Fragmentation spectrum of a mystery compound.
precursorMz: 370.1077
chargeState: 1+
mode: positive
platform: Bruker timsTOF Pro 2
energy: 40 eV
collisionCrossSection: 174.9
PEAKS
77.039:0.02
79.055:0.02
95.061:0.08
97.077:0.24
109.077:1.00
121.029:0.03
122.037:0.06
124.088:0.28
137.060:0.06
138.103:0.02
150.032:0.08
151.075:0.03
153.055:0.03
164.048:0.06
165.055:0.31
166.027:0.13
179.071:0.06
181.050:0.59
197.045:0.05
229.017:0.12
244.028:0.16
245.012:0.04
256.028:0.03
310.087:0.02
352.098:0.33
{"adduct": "[M+H]+", "formula": "C15H19N3O6S", "smiles": "COc1cc(S(=O)(=O)NCc2cc(C)nn2C)cc(C(=O)O)c1OC"}
